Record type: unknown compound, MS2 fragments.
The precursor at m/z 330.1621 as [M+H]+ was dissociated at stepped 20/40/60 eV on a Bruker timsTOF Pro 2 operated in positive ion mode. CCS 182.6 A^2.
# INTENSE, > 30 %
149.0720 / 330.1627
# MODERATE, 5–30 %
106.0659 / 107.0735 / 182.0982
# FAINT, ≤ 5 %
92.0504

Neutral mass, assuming [M+H]+: 330.1621 - 1.0073 = 329.1548 Da.
42 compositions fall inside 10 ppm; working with C18H20FN3O2 (+2.6 ppm; RDBE 10).
Sub-formulas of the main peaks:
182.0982 C10H13FNO+, loss of C8H8N2O
107.0735 C7H9N+, loss of C11H12FN2O2
Pieces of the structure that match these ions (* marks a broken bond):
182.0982 *N1CCOC(c2ccccc2F)C1
107.0735 *Cc1ccc(C)nc1
Output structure Cc1ccc(CNC(=O)N2CCOC(c3ccccc3F)C2)cn1, formula C18H20FN3O2.
Note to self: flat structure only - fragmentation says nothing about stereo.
